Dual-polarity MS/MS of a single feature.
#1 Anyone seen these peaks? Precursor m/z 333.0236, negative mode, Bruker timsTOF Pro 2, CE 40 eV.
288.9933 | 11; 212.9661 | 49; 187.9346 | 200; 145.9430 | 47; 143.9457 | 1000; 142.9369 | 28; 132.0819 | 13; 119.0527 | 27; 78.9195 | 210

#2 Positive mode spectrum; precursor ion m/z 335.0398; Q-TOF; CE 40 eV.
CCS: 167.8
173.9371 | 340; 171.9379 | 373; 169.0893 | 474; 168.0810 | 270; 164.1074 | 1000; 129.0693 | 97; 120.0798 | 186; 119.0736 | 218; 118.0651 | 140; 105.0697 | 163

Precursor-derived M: 334.0309 from 333.0236 as [M-H]-; 334.0325 from 335.0398 as [M+H]+.
Molecular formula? C15H15BrN2O2. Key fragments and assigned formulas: from the [M-H]- precursor, 212.9661 C7H6BrN2O-, 143.9457 C4H3BrN-, 78.9195 Br-. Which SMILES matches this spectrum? O=C(c1cc(Br)c[nH]1)N1CCOC(c2ccccc2)C1.
